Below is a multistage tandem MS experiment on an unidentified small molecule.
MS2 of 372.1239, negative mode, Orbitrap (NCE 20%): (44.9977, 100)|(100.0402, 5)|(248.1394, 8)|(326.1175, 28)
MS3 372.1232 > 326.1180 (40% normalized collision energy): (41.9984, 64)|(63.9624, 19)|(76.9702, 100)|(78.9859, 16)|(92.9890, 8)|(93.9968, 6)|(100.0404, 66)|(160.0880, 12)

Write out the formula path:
C15H22N3O6S- -(CH2O2)-> C14H20N3O4S-
1. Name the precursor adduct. [M+HCOO]-
2. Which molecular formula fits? C14H21N3O4S
3. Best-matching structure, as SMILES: CN(c1cccc(CNC(=O)NC2(C)COC2)c1)S(C)(=O)=O
